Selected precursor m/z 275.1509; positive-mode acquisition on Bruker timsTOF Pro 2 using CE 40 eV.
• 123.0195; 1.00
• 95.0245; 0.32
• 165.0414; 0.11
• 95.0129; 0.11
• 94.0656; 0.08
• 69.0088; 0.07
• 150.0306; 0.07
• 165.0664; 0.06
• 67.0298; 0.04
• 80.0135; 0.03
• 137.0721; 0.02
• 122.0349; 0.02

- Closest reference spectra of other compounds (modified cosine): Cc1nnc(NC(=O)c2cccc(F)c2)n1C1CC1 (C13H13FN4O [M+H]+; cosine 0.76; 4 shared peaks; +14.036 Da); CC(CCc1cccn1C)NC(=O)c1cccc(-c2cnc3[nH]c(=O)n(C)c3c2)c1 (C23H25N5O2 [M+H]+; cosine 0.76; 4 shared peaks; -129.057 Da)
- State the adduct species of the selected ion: [M+H]+
- Predicted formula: C14H18N4O2
- Total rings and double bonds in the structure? 8
- Which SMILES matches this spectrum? CCCn1nc(-c2nc(C3CC3(C)C)no2)ccc1=O
